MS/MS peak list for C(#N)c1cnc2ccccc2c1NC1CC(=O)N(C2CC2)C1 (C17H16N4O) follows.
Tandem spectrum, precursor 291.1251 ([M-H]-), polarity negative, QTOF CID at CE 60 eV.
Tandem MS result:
high, above 30% of base peak at m/z 168.057.
mid, 5-30% at m/z 166.042	141.046	117.046.
low, below 5% at m/z 116.051.
CCS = 170.7
